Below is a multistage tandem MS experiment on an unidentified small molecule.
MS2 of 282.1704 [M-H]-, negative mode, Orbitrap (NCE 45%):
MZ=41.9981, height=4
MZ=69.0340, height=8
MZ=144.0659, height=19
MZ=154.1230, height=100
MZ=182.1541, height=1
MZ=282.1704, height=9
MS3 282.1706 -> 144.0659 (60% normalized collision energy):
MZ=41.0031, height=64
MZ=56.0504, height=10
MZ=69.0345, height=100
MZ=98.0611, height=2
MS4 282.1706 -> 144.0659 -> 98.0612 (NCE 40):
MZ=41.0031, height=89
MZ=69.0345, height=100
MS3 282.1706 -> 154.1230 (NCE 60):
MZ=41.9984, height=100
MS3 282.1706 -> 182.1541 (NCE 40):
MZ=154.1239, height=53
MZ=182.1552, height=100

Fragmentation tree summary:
C15H24NO4- -(C9H14O)-> C6H10NO3- -(CH2O2)-> C5H8NO-
C15H24NO4- -(C6H8O3)-> C9H16NO-
C15H24NO4- -(C4H4O3)-> C11H20NO-
What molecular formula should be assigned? C15H25NO4
Structural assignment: O=C(CC1CCCCCC1)N1CCC(O)(C(=O)O)CC1
